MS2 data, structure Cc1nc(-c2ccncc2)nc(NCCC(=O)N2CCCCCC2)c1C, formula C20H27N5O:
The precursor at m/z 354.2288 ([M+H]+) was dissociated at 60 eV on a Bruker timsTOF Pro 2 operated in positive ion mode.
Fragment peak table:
<peaks>
* 80.050 <3.1> <C5H6N+>
* 98.097 <3.1> <C6H12N+>
* 105.046 <6.0> <C6H5N2+>
* 109.077 <6.2> <C6H9N2+>
* 126.092 <2.6> <C7H12NO+>
* 143.061 <9.1>
* 154.123 <5.6> <C9H16NO+>
* 172.088 <2.2> <C10H10N3+>
* 184.088 <13.7> <C11H10N3+>
* 186.103 <3.3> <C11H12N3+>
* 200.106 <2.1>
* 201.114 <6.7> <C11H13N4+>
* 211.099 <6.8> <C12H11N4+>
* 213.114 <100.0> <C12H13N4+>
</peaks>
